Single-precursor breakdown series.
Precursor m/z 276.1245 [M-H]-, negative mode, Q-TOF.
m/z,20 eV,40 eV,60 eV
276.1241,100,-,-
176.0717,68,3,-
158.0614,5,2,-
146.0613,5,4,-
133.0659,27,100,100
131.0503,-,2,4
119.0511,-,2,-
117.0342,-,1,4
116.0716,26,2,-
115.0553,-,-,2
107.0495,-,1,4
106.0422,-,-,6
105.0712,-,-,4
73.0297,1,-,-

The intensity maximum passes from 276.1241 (C15H18NO4-) at low energy to 133.0659 (C9H9O-) at high energy.
formula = C15H19NO4
smiles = CC(NC(=O)C1COc2ccccc2C1)C(C)C(=O)O
name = 3-[(3,4-dihydro-2H-1-benzopyran-3-yl)formamido]-2-methylbutanoic acid
